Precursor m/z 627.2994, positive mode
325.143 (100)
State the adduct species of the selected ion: [2M+Na]+. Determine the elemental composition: C16H19FN4O. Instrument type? Bruker timsTOF Pro 2. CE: 40 eV. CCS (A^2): 252.2.
